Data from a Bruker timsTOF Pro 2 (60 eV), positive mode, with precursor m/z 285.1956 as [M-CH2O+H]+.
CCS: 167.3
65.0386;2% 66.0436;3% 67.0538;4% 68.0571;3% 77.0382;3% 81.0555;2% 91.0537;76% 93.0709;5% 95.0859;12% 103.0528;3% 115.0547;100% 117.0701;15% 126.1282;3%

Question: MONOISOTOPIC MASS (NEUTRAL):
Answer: 314.1994
Question: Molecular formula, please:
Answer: C19H26N2O2
Question: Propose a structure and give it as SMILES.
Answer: Cc1ccc(CC2CCCN(C(=O)C3CCC(=O)NC3)C2)cc1
